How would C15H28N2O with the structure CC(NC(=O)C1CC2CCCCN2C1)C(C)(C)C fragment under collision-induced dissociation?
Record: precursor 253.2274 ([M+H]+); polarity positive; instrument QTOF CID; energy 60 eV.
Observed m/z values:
STRONG [over 30%]: [80.0499 [C5H6N+],84.0814 [C5H10N+],94.0655 [C6H8N+],96.0814 [C6H10N+],122.0973 [C8H12N+],124.1129 [C8H14N+],134.0971 [C9H12N+],152.1077 [C9H14NO+]]
